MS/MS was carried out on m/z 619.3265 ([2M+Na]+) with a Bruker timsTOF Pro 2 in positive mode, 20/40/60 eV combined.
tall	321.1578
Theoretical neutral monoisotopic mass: 298.1681. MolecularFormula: C18H22N2O2.
